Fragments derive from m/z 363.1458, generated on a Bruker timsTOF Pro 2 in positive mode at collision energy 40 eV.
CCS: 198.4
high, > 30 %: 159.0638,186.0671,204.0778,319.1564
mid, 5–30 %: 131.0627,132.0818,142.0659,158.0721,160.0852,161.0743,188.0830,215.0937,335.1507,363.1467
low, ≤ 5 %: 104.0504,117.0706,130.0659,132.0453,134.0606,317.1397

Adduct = [M+H]+
Precursor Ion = C20H19N4O3+
Neutral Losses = CO (carbon monoxide) to 335.1507; CO2 (carbon dioxide) to 319.1564
Formula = C20H18N4O3
Smiles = Cc1cc(-n2cncn2)ccc1C(=O)N1Cc2ccccc2CC1C(=O)O
Name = 2-[2-methyl-4-(1H-1,2,4-triazol-1-yl)benzoyl]-1,2,3,4-tetrahydroisoquinoline-3-carboxylic acid
